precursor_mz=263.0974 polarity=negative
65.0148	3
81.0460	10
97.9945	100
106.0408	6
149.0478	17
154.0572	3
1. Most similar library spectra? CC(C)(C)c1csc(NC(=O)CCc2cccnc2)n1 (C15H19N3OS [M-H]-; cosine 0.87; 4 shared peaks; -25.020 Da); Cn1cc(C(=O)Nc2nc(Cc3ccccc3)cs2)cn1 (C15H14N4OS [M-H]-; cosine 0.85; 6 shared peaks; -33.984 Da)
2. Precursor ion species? [M-H]-
3. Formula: C12H16N4OS
4. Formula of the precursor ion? C12H15N4OS-
5. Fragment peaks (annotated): 106.0408 C5H4N3-; 97.9945 C3H2N2S-; 81.0460 C4H5N2-
6. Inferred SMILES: c1nn(C)cc1C(=O)Nc1nc(C(C)(C)C)cs1
7. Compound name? N-(4-tert-butyl-1,3-thiazol-2-yl)-1-methyl-1H-pyrazole-4-carboxamide
8. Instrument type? Bruker timsTOF Pro 2
9. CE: 60 eV
10. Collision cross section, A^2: 169.3
